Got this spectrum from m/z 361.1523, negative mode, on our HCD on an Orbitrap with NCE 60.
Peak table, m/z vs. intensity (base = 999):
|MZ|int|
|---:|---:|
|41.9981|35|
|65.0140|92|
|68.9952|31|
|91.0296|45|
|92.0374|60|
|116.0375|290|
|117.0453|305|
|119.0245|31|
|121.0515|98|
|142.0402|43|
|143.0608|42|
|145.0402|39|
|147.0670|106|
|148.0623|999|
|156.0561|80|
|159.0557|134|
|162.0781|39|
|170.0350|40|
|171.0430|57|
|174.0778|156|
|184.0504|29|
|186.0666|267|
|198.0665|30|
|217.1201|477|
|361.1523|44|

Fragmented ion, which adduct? [M-H]-. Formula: C18H18N8O. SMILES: Cn1ncc2c(N3CCN(C(=O)c4ccc5nc[nH]c5c4)CC3)ncnc21.
